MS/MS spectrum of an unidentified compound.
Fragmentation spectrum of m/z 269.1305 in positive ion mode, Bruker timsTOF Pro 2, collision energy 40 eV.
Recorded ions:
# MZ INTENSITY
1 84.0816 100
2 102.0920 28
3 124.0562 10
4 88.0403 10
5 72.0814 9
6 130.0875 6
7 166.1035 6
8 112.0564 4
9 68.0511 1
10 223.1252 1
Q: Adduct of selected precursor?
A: [M+H]+
Q: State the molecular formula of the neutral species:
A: C13H17FN2O3
Q: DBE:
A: 6
Q: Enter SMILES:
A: CCCC(NCC(=O)Nc1cccc(F)c1)C(=O)O
